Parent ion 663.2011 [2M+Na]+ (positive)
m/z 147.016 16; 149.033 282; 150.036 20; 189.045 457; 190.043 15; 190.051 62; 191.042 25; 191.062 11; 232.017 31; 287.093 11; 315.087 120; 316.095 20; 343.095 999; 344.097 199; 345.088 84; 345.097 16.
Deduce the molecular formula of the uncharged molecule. C13H16N6O2S
Top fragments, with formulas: 343.095 C13H16N6NaO2S+
How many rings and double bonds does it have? 9
Elucidated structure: NC(=O)Cn1cc(C(=O)N2CCCCC2c2nccs2)nn1
Which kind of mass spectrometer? Bruker timsTOF Pro 2
Energy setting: 40 eV
Collision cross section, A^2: 248.2
